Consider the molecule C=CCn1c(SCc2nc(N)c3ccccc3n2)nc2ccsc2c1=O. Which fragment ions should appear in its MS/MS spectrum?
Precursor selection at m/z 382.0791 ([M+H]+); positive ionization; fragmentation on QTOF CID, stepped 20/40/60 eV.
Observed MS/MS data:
[mz = 119.0603 | ab = 7; mz = 129.0449 | ab = 36 | assignment = C8H5N2+; mz = 131.0604 | ab = 4 | assignment = C8H7N2+; mz = 145.0628 | ab = 3; mz = 146.0713 | ab = 3 | assignment = C8H8N3+; mz = 153.0118 | ab = 4 | assignment = C6H5N2OS+; mz = 158.0706 | ab = 3 | assignment = C9H8N3+; mz = 159.0791 | ab = 9; mz = 173.0171 | ab = 7 | assignment = C9H5N2S+; mz = 184.0815 | ab = 3; mz = 190.0437 | ab = 100 | assignment = C9H8N3S+; mz = 192.0400 | ab = 5; mz = 193.0422 | ab = 5 | assignment = C9H9N2OS+; mz = 197.0937 | ab = 3; mz = 308.0602 | ab = 8; mz = 334.0758 | ab = 10; mz = 340.0338 | ab = 3 | assignment = C15H10N5OS2+; mz = 341.0398 | ab = 5 | assignment = C15H11N5OS2+; mz = 349.0970 | ab = 4; mz = 382.0798 | ab = 82 | assignment = C18H16N5OS2+]
CCS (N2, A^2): 186.4
